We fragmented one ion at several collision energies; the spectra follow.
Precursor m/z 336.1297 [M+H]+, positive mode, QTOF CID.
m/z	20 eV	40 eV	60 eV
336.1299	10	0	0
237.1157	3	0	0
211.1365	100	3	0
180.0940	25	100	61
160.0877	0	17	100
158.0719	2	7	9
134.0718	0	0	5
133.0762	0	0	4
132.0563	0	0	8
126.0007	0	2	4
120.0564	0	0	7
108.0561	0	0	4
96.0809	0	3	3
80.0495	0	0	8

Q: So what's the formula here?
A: C15H18FN5OS
Q: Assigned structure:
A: CN(CC1CC(F)CN1c1cccnn1)C(=O)Nc1ccsc1
